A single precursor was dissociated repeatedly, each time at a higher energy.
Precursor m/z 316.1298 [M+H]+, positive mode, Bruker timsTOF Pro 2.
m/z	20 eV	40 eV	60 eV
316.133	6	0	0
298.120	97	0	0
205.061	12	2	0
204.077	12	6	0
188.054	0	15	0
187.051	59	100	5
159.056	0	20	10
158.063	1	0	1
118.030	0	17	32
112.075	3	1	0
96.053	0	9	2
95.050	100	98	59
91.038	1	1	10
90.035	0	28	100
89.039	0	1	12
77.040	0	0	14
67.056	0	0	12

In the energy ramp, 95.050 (C6H7O+) starts as the base peak and 90.035 (C6H4N+) ends as it.
FRAGMENTS	298.120 C16H16N3O3+; 204.077 C10H10N3O2+; 187.051 C10H7N2O2+; 159.056 C9H7N2O+; 118.030 C7H4NO+; 95.050 C6H7O+; 90.035 C6H4N+; 89.039 C7H5+
FORMULA	C16H17N3O4
SMILES	Cc1nnc(-c2ccc(C(=O)NC3CCCC3C(=O)O)cc2)o1
NAME	rac-(1R,2S)-2-[4-(5-methyl-1,3,4-oxadiazol-2-yl)benzamido]cyclopentane-1-carboxylic acid
